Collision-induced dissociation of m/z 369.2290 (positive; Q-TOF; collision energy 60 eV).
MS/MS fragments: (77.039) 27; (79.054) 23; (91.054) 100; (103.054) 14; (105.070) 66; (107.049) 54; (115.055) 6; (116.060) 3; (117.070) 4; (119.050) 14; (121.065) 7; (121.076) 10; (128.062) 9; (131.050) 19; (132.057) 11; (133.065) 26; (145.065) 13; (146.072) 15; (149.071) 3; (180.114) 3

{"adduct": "[M+H]+", "neutral_mass": "368.2212", "formula": "C21H28N4O2", "fragments": "133.065 C9H9O+, 107.049 C7H7O+, 105.070 C8H9+, 91.054 C7H7+, 77.039 C6H5+", "groups": "lactam; secondary amine; benzene ring; pyrazole", "smiles": "CN1C(=O)CC(CNCc2ccccc2OCC2CC2)C1c1cnn(C)c1"}
